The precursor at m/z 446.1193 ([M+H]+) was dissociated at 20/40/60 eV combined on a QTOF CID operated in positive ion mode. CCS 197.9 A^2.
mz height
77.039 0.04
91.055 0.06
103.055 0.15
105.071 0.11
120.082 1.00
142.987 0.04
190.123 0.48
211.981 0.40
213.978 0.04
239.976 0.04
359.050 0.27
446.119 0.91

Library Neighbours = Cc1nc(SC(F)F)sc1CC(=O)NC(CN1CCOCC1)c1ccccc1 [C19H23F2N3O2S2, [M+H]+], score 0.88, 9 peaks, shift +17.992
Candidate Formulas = C24H20ClN5S (-1.7 ppm), C19H22F3N3O2S2 (+3.3 ppm), C17H19N9O2S2 (+3.8 ppm), C24H22ClF2NOS (+9.3 ppm); 273 CHNOPSFCl formulas within 10 ppm
Formula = C19H22F3N3O2S2
Groups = amide; tertiary amine; thioether; benzene ring; morpholine; thiazole; trifluoromethyl
Smiles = Cc1nc(SC(F)(F)F)sc1CC(=O)NC(CN1CCOCC1)c1ccccc1
